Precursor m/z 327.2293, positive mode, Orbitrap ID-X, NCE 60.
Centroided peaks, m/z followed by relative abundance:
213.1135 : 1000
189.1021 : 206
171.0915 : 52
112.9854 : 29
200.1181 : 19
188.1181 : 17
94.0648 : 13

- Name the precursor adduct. [M+H]+
- Molecular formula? C18H26N6
- Proposed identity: N-(5-butyl-1,4,5,6-tetrahydro-1,3,5-triazin-2-yl)-6-ethyl-4-methylquinazolin-2-amine
- Candidate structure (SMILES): C(CC)CN1CN=C(Nc2nc(C)c3cc(CC)ccc3n2)NC1
